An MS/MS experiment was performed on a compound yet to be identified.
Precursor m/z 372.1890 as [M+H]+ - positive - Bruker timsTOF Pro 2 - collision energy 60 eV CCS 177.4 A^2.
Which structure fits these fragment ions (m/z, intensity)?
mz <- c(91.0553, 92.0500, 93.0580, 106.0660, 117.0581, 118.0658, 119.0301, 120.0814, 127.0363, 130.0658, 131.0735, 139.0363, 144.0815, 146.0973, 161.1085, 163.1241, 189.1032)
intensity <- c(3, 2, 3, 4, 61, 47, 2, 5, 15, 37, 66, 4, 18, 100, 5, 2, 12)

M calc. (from [M+H]+): 372.1890 - 1.0073 = 371.1817 Da
Taking C21H23F2N3O from the 57 candidates at 10 ppm (+2.2 ppm error, RDBE 11).
Fragment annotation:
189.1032 C11H13N2O+, loss of C10H11F2N
139.0363 C8H5F2+, loss of C13H19N3O
127.0363 C7H5F2+, loss of C14H19N3O
Structural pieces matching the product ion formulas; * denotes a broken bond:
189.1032 *C(=O)N1CCC(c2ccccn2)CC1
Verdict: O=C(NCC1(c2ccc(F)cc2F)CC1)N1CCC(c2ccccn2)CC1 (formula C21H23F2N3O).
